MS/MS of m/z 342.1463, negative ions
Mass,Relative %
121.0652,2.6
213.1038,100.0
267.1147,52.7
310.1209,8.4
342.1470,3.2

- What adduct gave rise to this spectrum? [M-H]-
- Possible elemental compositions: C18H21N3O4 (+1.1 ppm), C11H18F5N7 (-2.4 ppm), C15H28ClF2NOS (-3.6 ppm), C18H21F4NO (-6.9 ppm), C16H20F3N3O2 (+8.2 ppm); 51 CHNOPSFCl formulas within 10 ppm
- Neutral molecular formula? C18H21N3O4
- Index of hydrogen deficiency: 10
- Top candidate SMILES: COC(=O)NCCC(=O)Nc1cccnc1Oc1cccc(C)c1C
- Compound: methyl N-(2-{[2-(2,3-dimethylphenoxy)pyridin-3-yl]carbamoyl}ethyl)carbamate
- Which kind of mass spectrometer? Bruker timsTOF Pro 2
- CE: 20 eV
- CCS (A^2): 184.3
